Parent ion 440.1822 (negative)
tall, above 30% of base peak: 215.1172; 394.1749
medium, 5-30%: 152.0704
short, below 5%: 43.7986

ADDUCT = [M+HCOO]-
FORMULA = C22H25N3O4
SMILES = COc1cc(NC(=O)Nc2ccc3c(c2)CCCN3C(=O)C2CC2)cc(OC)c1
INSTRUMENT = Orbitrap ID-X
COLLISION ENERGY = NCE 15%
